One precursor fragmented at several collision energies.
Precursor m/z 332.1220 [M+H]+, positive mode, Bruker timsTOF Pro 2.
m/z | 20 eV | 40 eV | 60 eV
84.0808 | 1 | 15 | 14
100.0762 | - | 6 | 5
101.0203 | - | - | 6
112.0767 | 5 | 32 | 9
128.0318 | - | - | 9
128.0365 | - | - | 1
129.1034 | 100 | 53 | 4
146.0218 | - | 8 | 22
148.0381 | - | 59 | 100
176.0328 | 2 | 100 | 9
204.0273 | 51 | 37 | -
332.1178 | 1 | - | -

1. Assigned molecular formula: C14H16F3N3O3
2. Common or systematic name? 1-{2-[2-oxo-5-(trifluoromethyl)-1,2-dihydropyridin-1-yl]acetyl}piperidine-3-carboxamide
3. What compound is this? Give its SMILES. NC(=O)C1CCCN(C(=O)Cn2cc(C(F)(F)F)ccc2=O)C1
